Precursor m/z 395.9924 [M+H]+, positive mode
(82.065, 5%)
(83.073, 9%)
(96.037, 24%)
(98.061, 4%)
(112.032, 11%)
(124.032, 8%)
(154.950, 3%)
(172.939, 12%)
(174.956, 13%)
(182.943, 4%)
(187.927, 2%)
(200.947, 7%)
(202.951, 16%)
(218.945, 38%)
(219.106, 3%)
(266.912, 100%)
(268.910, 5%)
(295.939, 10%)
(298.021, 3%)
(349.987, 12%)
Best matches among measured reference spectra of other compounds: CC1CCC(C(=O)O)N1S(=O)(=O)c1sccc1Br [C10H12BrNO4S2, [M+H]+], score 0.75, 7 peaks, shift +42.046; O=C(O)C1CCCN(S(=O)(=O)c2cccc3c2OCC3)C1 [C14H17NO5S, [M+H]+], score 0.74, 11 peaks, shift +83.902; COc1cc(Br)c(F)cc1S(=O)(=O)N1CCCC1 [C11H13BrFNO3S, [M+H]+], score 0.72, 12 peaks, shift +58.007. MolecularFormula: C13H15BrFNO5S. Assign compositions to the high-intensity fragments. 266.912 C7H5BrFO3S+; 202.951 C7H5BrFO+; 96.037 C6H5F+. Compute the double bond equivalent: 6. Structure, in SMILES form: Fc1cc(S(=O)(=O)N2CCCC(C(=O)O)C2)c(OC)cc1Br. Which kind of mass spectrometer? Bruker timsTOF Pro 2. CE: 40 eV.
